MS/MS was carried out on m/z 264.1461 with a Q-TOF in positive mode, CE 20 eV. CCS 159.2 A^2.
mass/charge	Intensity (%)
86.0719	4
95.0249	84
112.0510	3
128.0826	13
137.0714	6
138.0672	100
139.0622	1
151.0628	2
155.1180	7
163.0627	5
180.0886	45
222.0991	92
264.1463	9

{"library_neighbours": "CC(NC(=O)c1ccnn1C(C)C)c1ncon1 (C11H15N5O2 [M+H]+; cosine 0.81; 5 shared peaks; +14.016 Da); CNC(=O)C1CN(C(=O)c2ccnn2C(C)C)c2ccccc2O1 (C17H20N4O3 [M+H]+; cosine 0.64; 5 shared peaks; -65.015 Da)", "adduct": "[M+H]+", "formula": "C12H17N5O2", "precursor_ion": "C12H18N5O2+", "neutral_losses": "C3H6 (propene) to 222.0991", "smiles": "Cc1nc(CN(C)C(=O)c2ccnn2C(C)C)no1"}
